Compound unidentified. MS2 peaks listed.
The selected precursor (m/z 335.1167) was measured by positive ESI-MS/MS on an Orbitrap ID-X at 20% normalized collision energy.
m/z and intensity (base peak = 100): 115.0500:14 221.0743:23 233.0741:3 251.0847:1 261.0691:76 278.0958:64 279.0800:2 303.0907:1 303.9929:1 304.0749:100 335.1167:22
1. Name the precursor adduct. [M+H]+
2. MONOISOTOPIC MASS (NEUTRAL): 334.1100
3. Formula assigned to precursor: C15H19N4O3S+
4. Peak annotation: 304.0749 C14H14N3O3S+, 278.0958 C13H16N3O2S+, 261.0691 C13H13N2O2S+, 221.0743 C11H13N2OS+, 115.0500 C4H7N2O2+
5. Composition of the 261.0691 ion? C13H13N2O2S+
6. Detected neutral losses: CH5N (methylamine) to 304.0749
7. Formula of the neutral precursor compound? C15H18N4O3S
8. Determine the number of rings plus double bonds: 9
9. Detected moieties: amide, urea, thiophene, pyrimidine
10. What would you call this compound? N-methyl-N'-[(4-oxo-6,7,8,9-tetrahydro-4H-cyclohepta[4,5]thieno[2,3-d]pyrimidin-3(5H)-yl)acetyl]urea
11. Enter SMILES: CNC(=O)NC(=O)Cn1cnc2sc3c(c2c1=O)CCCCC3
